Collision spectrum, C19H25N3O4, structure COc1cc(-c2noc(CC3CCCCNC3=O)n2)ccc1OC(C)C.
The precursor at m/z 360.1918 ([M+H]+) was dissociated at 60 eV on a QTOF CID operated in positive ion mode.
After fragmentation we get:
[81.0702,16] "C6H9+"
[82.0652,10] "C5H8N+"
[83.0859,18] "C6H11+"
[84.0809,10] "C5H10N+"
[96.0812,8] "C6H10N+"
[98.0968,33] "C6H12N+"
[126.0917,100] "C7H12NO+"
[154.0868,54]
Ion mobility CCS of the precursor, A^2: 194.0
